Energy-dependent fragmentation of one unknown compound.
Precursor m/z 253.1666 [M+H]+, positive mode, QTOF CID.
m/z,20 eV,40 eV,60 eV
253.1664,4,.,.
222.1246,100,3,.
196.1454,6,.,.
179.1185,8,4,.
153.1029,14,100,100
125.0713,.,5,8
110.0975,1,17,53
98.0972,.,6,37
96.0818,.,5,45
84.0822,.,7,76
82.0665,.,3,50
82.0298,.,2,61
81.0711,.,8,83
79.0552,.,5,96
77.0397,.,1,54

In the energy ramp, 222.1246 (C11H16N3O2+) starts as the base peak and 153.1029 (C8H13N2O+) ends as it.
Question: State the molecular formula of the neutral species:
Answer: C12H20N4O2
Question: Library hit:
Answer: 3-methyl-1-({1-[(1,2-oxazol-3-yl)methyl]piperidin-2-yl}methyl)urea
Question: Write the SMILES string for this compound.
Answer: CNC(=O)NCC1CCCCN1Cc1ccon1
